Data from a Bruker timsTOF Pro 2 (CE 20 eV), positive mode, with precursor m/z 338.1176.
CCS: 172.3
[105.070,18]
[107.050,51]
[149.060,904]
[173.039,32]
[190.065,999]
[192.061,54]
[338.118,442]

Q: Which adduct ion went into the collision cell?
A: [M+H]+
Q: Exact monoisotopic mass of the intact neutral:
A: 337.1096
Q: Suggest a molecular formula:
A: C15H19N3O4S
Q: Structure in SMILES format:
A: C(=O)(O)Cc1ccc(CNS(=O)(=O)c2cn(C(C)C)cn2)cc1
